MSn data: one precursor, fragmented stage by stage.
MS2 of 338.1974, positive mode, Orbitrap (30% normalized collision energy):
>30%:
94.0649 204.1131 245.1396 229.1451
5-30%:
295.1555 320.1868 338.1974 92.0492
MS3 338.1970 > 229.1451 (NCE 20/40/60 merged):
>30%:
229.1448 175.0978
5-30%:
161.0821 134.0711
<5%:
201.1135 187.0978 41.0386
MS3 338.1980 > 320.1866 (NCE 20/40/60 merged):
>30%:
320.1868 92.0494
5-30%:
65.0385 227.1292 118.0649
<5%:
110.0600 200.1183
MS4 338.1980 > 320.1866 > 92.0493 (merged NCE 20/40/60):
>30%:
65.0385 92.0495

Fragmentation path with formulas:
C19H24N5O+ -(C6H7NO)-> C13H17N4+
C19H24N5O+ -(H2O)-> C19H22N5+ -(C13H16N4)-> C6H6N+
Question: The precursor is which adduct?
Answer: [M+H]+
Question: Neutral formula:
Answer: C19H23N5O
Question: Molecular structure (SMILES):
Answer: Cc1cc(C(=O)N2CCN(Cc3cccnc3)CC2)nc(C2CC2)n1
